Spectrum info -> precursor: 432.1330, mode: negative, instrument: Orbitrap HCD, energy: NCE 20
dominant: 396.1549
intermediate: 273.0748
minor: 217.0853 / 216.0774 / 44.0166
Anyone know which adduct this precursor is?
[M+Cl]-
What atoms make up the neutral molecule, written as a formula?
C21H23N3O5
Structure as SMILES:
CCC(Nc1c(Nc2cccc(C(=O)N(C)C)c2O)c(=O)c1=O)c1ccc(C)o1
What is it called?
Navarixin
